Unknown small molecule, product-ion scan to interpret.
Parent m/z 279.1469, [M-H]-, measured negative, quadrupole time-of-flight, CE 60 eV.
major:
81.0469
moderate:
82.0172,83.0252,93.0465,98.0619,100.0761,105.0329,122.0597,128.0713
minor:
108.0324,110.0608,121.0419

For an [M-H]- ion, the uncharged species has mass 279.1469 + 1.0073 = 280.1542 Da.
Got 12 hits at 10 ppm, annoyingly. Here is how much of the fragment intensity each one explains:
C10H21FN4O4 -1.8 ppm, 86%
C13H20N4O3 +2.3 ppm, 100%
C11H25N2O4P -3.6 ppm, 86%
C8H21ClN8O +5.3 ppm, 88%
C13H20N4O3 explains the most fragment signal, so it is taken as the formula (+2.3 ppm, 6 rings plus double bonds).
Proposed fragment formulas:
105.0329 C7H5O-, loss of C6H14N4O2
98.0619 C5H8NO-, loss of C8H11N3O2
93.0465 C5H5N2-, loss of C8H14N2O3
83.0252 C3H3N2O-, loss of C10H16N2O2
81.0469 C4H5N2-, loss of C9H14N2O3
The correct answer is 2-(3-hydroxy-2-oxoazepan-1-yl)-N-[(1-methyl-1H-pyrazol-5-yl)methyl]acetamide, C13H20N4O3, SMILES Cn1nccc1CNC(=O)CN1CCCCC(O)C1=O.
Because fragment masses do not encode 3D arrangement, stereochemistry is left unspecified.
